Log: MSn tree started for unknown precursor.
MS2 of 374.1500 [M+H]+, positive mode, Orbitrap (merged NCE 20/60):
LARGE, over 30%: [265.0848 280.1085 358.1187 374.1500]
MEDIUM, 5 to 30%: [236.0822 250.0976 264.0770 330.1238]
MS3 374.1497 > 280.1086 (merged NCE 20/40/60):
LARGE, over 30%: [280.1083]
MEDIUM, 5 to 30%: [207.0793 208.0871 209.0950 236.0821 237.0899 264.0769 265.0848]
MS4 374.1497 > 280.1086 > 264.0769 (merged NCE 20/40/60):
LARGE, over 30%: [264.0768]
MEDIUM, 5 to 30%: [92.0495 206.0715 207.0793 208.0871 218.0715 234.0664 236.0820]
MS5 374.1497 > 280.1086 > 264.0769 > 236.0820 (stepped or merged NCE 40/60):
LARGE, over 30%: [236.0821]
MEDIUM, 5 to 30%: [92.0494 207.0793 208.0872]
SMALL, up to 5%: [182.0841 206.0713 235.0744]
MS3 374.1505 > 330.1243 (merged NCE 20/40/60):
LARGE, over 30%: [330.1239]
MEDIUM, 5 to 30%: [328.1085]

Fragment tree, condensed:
C22H20N3O3+ -(C6H6O)-> C16H14N3O2+ -(CH4)-> C15H10N3O2+ -(CO)-> C14H10N3O+
C22H20N3O3+ -(C2H4O)-> C20H16N3O2+
Question: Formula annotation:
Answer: C22H19N3O3
Question: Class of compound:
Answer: Benzenoids > Benzene and substituted derivatives > Diphenylethers
Question: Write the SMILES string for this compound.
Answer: COc1cc2ncnc(Nc3ccc(Oc4ccccc4)cc3)c2cc1OC
